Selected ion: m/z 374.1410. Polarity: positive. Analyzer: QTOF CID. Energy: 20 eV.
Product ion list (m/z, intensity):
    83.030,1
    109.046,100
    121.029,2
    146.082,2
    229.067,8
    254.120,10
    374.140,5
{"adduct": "[M+H]+", "neutral_mass": "373.1326", "formula": "C20H20FNO5", "groups": "carboxylic acid; amide; benzene ring; morpholine; aryl fluoride", "smiles": "O=C(O)CC1CN(C(=O)c2ccccc2OCc2ccc(F)cc2)CCO1"}
